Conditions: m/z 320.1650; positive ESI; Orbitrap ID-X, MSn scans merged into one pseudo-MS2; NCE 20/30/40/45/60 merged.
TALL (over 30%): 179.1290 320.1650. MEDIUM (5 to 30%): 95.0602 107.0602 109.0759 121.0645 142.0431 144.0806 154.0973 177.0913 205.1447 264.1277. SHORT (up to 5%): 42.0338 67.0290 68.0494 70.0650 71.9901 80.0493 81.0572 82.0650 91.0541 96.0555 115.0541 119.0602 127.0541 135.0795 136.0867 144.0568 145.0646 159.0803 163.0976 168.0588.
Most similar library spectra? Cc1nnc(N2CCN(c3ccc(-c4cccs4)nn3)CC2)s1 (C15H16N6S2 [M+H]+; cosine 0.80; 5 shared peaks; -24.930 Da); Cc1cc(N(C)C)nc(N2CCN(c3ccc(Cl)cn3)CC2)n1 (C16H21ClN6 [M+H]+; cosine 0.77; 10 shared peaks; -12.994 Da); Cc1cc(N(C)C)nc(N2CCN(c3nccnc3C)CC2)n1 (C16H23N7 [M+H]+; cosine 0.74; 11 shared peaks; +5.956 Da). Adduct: [M+H]+. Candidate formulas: C14H21N7S (-0.6 ppm), C18H22FNO3 (-2.0 ppm), C13H25F4NOS (-4.9 ppm); 16 CHNOPSFCl formulas within 5 ppm. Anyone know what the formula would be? C14H21N7S. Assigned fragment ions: 205.1447 C11H17N4+; 179.1290 C9H15N4+; 142.0431 C5H8N3S+; 107.0602 C6H7N2+; 95.0602 C5H7N2+. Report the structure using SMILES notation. Cc1cc(N(C)C)nc(N2CCN(c3nnc(C)s3)CC2)n1.
